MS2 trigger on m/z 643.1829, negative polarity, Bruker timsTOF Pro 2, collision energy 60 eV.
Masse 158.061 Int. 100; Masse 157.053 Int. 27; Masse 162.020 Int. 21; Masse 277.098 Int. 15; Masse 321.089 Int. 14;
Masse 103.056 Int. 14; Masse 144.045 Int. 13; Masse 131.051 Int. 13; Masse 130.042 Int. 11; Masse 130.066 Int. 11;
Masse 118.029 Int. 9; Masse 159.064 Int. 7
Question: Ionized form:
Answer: [2M-H]-
Question: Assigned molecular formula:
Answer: C18H14N2O4
Question: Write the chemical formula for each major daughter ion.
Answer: 277.098 C17H13N2O2-, 162.020 C8H4NO3-, 158.061 C10H8NO-
Question: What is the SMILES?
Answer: O=C(Cc1cc(-c2ccccc2)on1)Nc1cccc(C(=O)O)c1
